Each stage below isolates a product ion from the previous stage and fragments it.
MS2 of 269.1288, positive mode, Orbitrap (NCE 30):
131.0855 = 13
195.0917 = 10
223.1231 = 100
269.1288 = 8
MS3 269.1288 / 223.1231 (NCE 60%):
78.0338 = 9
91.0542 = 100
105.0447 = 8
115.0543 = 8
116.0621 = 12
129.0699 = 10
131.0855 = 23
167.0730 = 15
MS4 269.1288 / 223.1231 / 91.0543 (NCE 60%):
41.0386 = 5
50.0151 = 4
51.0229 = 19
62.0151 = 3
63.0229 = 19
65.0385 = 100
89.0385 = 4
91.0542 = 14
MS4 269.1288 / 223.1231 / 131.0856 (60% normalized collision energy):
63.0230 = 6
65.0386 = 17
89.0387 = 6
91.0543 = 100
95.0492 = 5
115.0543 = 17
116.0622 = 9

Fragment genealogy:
C16H17N2O2+, minus CH2O2 gives C15H15N2+, minus C8H8N2 gives C7H7+
C16H17N2O2+, minus CH2O2 gives C15H15N2+, minus C5H4N2 gives C10H11+
Question: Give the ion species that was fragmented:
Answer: [M+H]+
Question: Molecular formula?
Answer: C16H16N2O2
Question: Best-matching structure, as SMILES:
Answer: O=C(O)c1cccc(N2CCC(c3ccccc3)C2)n1
